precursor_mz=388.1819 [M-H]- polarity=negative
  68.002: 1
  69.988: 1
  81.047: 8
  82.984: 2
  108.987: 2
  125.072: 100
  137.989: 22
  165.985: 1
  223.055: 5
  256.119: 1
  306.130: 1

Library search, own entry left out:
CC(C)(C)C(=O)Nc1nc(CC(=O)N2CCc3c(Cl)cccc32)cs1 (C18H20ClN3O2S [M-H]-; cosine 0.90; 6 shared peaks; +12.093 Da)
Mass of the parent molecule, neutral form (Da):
389.1885
Based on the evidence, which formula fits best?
C19H27N5O2S
Assign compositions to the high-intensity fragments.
81.047 C4H5N2-
Structural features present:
amide, piperidine, pyrazole, thiazole
Please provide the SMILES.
Cc1cnn(C2CCCN(C(=O)Cc3csc(NC(=O)C(C)(C)C)n3)C2)c1
Instrument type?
Bruker timsTOF Pro 2
CE:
60 eV
Collision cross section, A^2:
193.0
